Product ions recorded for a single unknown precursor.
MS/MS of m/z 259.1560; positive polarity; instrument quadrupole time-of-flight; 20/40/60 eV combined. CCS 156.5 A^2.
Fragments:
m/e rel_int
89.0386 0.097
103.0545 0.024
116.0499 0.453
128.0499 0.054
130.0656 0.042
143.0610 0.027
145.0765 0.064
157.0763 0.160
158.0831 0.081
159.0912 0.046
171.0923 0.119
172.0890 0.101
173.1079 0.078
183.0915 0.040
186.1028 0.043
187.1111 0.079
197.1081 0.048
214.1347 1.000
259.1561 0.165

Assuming [M+H]+, what neutral mass results? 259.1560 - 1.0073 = 258.1487 Da.
Note: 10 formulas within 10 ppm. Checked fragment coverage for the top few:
C11H19FN4O2 -1.9 ppm, 4%
C14H18N4O +2.6 ppm, 93%
C9H18F4N4 +7.6 ppm, 5%
C7H15FN10 +8.5 ppm, 50%
Annotation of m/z 214.1347 as C13H16N3+ requires C14H18N4O; C7H15FN10 cannot supply it.
The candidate C14H18N4O wins on explained fragment intensity; error +2.6 ppm, RDBE 8.
Fragment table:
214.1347 C13H16N3+, loss of formamide (or NH3 + CO) (CH3NO)
172.0890 C10H10N3+, loss of C4H9NO
171.0923 C11H11N2+, loss of C3H8N2O
158.0831 C10H10N2+, loss of C4H9N2O
157.0763 C10H9N2+, loss of C4H10N2O
Verdict: Cc1nc(CN(C)C(C)C(N)=O)nc2ccccc12 (formula C14H18N4O).
Exact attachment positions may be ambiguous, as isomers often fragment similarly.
